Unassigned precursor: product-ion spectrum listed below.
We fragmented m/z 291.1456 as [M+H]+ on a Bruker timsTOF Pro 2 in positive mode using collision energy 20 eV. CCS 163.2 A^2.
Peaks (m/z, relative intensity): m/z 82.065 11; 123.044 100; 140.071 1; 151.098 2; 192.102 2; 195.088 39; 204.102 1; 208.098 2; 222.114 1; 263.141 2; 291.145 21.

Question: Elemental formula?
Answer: C14H18N4O3
Question: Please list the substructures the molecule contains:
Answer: amide, alcohol, pyrrolidine, furan
Question: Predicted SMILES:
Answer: Cc1cc(C)c(C(=O)N2CCC(O)(Cn3ccnn3)C2)o1
Question: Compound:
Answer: 1-(3,5-dimethylfuran-2-carbonyl)-3-[(1H-1,2,3-triazol-1-yl)methyl]pyrrolidin-3-ol
